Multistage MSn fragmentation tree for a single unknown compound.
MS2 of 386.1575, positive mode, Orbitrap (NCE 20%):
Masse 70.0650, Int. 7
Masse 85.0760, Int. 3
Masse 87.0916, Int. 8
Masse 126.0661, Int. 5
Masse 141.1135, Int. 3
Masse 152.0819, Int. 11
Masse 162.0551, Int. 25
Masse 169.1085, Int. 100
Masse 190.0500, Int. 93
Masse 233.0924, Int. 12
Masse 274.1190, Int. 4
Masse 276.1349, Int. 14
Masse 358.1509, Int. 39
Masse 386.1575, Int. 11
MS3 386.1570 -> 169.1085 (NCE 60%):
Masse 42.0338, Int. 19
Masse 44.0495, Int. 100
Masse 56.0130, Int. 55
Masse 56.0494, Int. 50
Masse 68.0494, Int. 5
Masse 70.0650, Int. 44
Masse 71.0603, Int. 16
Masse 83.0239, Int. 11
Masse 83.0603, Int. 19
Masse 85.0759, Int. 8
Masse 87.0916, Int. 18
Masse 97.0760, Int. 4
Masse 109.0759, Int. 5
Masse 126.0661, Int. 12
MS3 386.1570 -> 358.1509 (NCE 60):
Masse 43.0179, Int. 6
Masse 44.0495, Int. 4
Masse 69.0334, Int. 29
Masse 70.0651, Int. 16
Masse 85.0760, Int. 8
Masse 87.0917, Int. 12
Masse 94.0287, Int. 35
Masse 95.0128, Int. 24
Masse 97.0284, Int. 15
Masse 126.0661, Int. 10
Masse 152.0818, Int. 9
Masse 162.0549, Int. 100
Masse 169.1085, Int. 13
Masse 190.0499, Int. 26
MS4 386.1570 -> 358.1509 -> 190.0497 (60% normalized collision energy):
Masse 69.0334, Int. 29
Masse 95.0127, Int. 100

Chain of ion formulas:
C17H20N7O4+ -(N2)-> C17H20N5O4+ -(C7H12N4O)-> C10H8NO3+
- Adduct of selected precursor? [M+H]+
- Which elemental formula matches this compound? C17H19N7O4
- Translate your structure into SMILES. Cc1oc(-c2ccco2)nc1CC(=O)N1CCN(C(=O)Cn2cnnn2)CC1
